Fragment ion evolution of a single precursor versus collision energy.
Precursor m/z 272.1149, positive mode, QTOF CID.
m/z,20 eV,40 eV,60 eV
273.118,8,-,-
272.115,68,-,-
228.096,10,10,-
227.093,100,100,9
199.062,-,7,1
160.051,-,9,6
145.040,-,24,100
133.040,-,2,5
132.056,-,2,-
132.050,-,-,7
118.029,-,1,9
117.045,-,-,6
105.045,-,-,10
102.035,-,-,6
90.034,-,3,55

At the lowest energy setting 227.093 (C12H11N4O+) is the base peak; at the highest, 145.040 (C8H5N2O+) is.
ADDUCT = [M+H]+
FRAGMENTS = 227.093 C12H11N4O+, 145.040 C8H5N2O+, 90.034 C6H4N+
FORMULA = C13H13N5O2
SMILES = NC(=O)C(=O)Nc1ccc(-c2nc(C3CC3)n[nH]2)cc1
